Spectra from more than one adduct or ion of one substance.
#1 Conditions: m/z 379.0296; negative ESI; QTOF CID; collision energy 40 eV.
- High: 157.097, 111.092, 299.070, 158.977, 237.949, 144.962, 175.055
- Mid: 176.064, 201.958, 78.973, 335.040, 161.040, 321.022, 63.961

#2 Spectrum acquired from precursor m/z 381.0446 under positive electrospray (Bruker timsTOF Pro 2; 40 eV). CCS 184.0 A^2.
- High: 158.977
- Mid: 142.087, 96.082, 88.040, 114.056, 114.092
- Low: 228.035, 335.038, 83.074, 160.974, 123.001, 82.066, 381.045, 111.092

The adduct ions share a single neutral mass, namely 380.0369 from 379.0296 as [M-H]-, 380.0373 from 381.0446 as [M+H]+.
What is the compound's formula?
C14H18Cl2N2O4S
List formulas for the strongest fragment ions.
from the [M+H]+ precursor, 158.977 C7H5Cl2+; 142.087 C7H12NO2+; 114.056 C5H8NO2+; 96.082 C6H10N+; 88.040 C3H6NO2+
Give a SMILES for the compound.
O=C(O)CN1CCC(NS(=O)(=O)Cc2cc(Cl)cc(Cl)c2)CC1
